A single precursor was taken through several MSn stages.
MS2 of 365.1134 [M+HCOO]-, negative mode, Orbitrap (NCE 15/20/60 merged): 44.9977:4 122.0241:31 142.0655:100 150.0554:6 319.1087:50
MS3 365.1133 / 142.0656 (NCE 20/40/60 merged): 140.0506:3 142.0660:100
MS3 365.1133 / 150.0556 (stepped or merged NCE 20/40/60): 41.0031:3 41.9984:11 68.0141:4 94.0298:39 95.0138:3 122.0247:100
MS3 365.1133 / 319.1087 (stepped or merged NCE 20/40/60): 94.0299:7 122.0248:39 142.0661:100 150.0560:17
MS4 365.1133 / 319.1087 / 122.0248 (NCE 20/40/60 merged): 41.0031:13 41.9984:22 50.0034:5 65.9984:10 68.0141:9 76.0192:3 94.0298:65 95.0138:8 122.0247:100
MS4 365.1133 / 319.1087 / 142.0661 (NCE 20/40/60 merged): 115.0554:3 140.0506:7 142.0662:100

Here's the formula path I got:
C20H17N2O5-, minus C10H9NO5 gives C10H8N-
C20H17N2O5-, minus C12H9NO3 gives C8H8NO2-
C20H17N2O5-, minus CH2O2 gives C19H15N2O3-, minus C13H11NO gives C6H4NO2-
C20H17N2O5-, minus CH2O2 gives C19H15N2O3-, minus C9H7NO3 gives C10H8N-
Question: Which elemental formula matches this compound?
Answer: C19H16N2O3
Question: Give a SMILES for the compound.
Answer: O=C(Nc1ccc2c(c1)OCCO2)Nc1cccc2ccccc12
